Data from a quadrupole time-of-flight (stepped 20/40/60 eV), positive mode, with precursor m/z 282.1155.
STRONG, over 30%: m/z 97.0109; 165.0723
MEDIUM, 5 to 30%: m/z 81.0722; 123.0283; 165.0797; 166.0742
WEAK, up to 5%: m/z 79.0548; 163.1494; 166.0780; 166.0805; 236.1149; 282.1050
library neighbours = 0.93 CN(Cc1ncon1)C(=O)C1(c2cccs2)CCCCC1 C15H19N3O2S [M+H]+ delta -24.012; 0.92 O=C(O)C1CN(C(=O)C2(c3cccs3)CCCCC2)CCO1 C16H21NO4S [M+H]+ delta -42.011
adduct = [M+H]+
candidate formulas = C14H19NO3S (-1.2 ppm), C9H20ClN5OS (+1.8 ppm), C14H17ClFN3 (-4.6 ppm), C9H14F3N5O2 (-6.2 ppm), C12H18F3NOS (+7.5 ppm); 20 CHNOPSFCl formulas within 10 ppm
formula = C14H19NO3S
fragments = 165.0797 C9H11NO2+; 123.0283 C7H7S+; 97.0109 C5H5S+; 81.0722 C6H9+; 79.0548 C6H7+
smiles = c1ccc(C2(C(=O)NC(C)C(=O)O)CCCCC2)s1
